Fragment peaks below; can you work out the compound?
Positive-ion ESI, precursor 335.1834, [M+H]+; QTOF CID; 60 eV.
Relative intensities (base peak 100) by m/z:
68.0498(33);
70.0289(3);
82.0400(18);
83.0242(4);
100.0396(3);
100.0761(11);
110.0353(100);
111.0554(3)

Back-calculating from [M+H]+, 335.1834 - 1.0073 yields a neutral mass of 334.1761 Da.
Taking C15H22N6O3 from the 35 candidates at 10 ppm (+2.3 ppm error, RDBE 8).
Top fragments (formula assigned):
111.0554 C5H7N2O+, loss of C10H16N4O2
110.0353 C4H4N3O+, loss of C11H19N3O2
100.0761 C5H10NO+, loss of C10H13N5O2
100.0396 C4H6NO2+, loss of C11H17N5O
83.0242 C3H3N2O+, loss of C12H20N4O2
82.0400 C3H4N3+, loss of C12H19N3O3
68.0498 C4H6N+, loss of C11H17N5O3
Q: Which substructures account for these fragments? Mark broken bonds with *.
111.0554 *CC(*)c1nc(C)no1
110.0353 *C(=O)Nc1ccnn1*
100.0761 *C1CC(OC)CN1*
83.0242 *c1nc(C)no1
Result: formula C15H22N6O3, SMILES COC1CC(c2nc(C)no2)N(C(=O)Nc2ccnn2C(C)C)C1
